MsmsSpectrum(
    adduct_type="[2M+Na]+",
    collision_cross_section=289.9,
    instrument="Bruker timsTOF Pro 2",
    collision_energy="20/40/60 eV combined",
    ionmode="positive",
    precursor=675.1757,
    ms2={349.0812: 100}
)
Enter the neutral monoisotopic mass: 326.0936
Which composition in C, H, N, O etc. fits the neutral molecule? C14H18N2O5S
